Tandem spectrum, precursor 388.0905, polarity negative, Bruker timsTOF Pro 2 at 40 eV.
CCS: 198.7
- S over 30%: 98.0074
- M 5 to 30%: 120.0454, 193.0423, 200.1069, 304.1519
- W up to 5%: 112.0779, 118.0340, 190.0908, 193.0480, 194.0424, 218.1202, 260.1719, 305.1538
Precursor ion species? [M-H]-. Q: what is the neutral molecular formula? C19H20ClN3O2S. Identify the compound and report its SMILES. Cc1csc(C(NC(=O)c2cc(N3CCCC3=O)ccc2Cl)C2CC2)n1.
